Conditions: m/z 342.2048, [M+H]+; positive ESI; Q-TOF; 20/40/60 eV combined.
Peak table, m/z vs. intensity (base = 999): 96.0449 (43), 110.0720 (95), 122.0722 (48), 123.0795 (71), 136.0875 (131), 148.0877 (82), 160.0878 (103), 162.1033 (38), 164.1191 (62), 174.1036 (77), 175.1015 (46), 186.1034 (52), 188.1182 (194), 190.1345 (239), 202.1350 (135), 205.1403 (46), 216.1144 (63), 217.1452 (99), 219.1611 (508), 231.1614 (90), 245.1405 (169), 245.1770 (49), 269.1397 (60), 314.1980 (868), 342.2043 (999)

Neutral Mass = 341.1964
Precursor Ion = C17H24N7O+
Fragments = 245.1405 C13H17N4O+, 219.1611 C12H19N4+, 202.1350 C12H16N3+, 190.1345 C11H16N3+, 188.1182 C11H14N3+
Formula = C17H23N7O
Rdbe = 10
Groups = amide; pyrrolidine
Smiles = c1nnn(CC)c1C(=O)N1CC(c2nc(C3CC3)n[nH]2)C(C2CC2)C1
